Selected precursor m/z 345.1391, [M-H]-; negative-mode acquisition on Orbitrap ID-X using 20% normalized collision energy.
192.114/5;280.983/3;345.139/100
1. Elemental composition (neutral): C17H22N4O2S
2. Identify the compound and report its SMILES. C1CC2(CCO1)c1nc[nH]c1CCN2CC(=O)NCc1cccs1
